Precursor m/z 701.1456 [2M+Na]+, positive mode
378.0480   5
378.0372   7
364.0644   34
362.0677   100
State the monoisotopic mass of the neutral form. 339.0775. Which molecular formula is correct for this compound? C18H14ClN3O2. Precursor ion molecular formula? C36H28Cl2N6NaO4+. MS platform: Bruker timsTOF Pro 2. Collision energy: stepped 20/40/60 eV. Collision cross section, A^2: 243.5.
